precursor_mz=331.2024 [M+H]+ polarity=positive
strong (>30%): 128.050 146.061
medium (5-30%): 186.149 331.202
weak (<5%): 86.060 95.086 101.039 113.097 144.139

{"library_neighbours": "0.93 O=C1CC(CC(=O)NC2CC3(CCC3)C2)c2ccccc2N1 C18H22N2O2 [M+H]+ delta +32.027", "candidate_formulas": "C14H29F3N2OS (-0.4 ppm), C19H26N2O3 (+2.4 ppm), C13H28F2N2O5 (-4.6 ppm), C15H30F3O2P (+4.8 ppm), C13H27N6O2P (+5.5 ppm); 26 CHNOPSFCl formulas within 10 ppm", "formula": "C19H26N2O3", "fragments": "186.149 C10H20NO2+; 146.061 C9H8NO+; 144.139 C8H18NO+; 128.050 C9H6N+; 113.097 C7H13O+", "rdbe": "8", "smiles": "CN(CCC1CCOCC1)C(=O)CC1CC(=O)Nc2ccccc21", "instrument": "Bruker timsTOF Pro 2", "collision_energy": "20/40/60 eV combined", "ccs": "173.0"}
